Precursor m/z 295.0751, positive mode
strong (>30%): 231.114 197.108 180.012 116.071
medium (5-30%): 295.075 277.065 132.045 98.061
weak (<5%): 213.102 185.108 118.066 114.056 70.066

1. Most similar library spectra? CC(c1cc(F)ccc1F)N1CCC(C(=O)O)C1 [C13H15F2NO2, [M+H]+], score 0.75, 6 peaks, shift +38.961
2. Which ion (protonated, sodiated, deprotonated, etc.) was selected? [M+H]+
3. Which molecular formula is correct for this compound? C13H14N2O4S
4. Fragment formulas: 277.065 C13H13N2O3S+; 180.012 C8H6NO2S+; 116.071 C5H10NO2+; 98.061 C5H8NO+
5. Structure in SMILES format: O=C(O)C1CCN(S(=O)(=O)c2c[nH]c3ccccc23)C1
6. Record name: 1-(1H-indole-3-sulfonyl)pyrrolidine-3-carboxylic acid
7. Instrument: Bruker timsTOF Pro 2
8. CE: 20 eV
9. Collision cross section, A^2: 160.4
